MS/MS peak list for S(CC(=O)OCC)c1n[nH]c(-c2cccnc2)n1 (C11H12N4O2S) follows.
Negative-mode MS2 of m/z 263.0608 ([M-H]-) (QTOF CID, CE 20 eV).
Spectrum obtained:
148.010 / 40; 176.016 / 136; 189.025 / 284 [C8H5N4S-]; 217.019 / 1000 [C9H5N4OS-]; 263.061 / 62 [C11H11N4O2S-]
CCS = 159.2
